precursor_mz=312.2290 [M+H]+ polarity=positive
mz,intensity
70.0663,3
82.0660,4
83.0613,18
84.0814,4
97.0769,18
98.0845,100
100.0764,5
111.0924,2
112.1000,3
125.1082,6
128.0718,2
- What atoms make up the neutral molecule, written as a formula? C16H29N3O3
- Give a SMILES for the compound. CC1CCCC(NC(=O)CN2CCN(C(C)C(=O)O)CC2)C1
- What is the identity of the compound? 2-(4-{[(3-methylcyclohexyl)carbamoyl]methyl}piperazin-1-yl)propanoic acid
- MS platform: Bruker timsTOF Pro 2
- CE: 60 eV
- Collision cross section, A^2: 184.0
